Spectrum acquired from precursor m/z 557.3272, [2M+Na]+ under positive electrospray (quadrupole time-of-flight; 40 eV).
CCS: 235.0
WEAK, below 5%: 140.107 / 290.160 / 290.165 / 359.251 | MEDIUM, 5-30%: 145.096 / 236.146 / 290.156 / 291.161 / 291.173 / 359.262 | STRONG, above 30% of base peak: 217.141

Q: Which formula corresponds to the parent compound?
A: C12H21N5O2
Q: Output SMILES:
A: CONC(=O)N1CCCC(Cn2nc(C)nc2C)C1
